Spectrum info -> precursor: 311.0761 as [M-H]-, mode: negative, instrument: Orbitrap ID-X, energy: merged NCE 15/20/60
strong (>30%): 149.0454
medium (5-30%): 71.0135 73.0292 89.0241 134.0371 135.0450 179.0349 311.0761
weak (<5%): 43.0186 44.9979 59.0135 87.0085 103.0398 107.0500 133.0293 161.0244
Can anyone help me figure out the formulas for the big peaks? 179.0349 C9H7O4-, 149.0454 C5H9O5-, 135.0450 C8H7O2-, 134.0371 C8H6O2-, 89.0241 C3H5O3-, 73.0292 C3H5O2-, 71.0135 C3H3O2-
What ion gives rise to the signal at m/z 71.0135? C3H3O2-
Can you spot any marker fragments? 179.0349 = caffeate
Which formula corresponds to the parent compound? C14H16O8
Structural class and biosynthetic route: Shikimates and Phenylpropanoids > Phenylpropanoids (C6-C3)
Compound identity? (2S,3S)-2-[(E)-3-(3,4-dihydroxyphenyl)prop-2-enoyl]oxy-3,4-dihydroxy-2-methylbutanoic acid
Which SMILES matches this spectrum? CC(OC(=O)C=Cc1ccc(O)c(O)c1)(C(=O)O)C(O)CO
